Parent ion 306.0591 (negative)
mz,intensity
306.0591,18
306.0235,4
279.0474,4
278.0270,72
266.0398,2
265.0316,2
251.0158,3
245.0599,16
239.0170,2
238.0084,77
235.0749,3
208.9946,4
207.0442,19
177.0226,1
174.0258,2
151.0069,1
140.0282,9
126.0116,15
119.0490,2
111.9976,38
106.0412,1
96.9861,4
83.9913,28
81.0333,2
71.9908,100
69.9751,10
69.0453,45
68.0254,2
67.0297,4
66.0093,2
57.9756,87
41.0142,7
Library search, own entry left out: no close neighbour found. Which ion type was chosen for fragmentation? [M-H]-. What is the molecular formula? C13H14ClN5S. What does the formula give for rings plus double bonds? 9. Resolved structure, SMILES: CCn1c(CNc2ccc(Cl)cc2)nnc1SCC#N. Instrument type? Orbitrap ID-X, MSn scans merged into one pseudo-MS2. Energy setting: merged NCE 20/30/40/60.
